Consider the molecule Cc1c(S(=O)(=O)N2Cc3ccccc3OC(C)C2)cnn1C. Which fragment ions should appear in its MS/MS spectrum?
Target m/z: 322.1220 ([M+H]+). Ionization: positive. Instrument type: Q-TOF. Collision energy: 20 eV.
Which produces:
107.050 6
146.097 2
147.081 5
159.023 40
161.019 2
162.092 10
201.103 3
216.081 46
218.077 3
226.054 21
265.065 7
322.122 100
